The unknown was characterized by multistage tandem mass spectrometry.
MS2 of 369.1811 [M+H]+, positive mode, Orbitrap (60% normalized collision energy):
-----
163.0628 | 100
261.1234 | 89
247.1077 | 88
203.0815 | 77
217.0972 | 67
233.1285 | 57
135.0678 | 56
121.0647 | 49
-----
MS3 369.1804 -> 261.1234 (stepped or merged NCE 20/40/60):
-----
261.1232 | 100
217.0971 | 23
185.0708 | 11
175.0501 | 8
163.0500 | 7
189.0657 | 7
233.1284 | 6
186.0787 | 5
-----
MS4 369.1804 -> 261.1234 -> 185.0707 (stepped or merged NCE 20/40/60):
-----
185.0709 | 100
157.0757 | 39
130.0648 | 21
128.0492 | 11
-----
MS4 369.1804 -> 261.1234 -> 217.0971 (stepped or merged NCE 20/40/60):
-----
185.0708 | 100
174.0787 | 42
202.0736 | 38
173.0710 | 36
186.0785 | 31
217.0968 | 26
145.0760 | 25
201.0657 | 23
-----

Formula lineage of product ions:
C21H25N2O4+ -(C7H8O)-> C14H17N2O3+ -(C3H8O2)-> C11H9N2O+
C21H25N2O4+ -(C7H8O)-> C14H17N2O3+ -(C2H4O)-> C12H13N2O2+
Q: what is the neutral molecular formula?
C21H24N2O4
Canonical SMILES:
COc1cc(NC(=O)COc2cccc(C)c2)ccc1N1CCCCC1=O
